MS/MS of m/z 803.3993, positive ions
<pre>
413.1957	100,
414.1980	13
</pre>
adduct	[2M+Na]+
formula	C23H26N4O2
instrument	Bruker timsTOF Pro 2
collision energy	stepped 20/40/60 eV
ccs	284.8
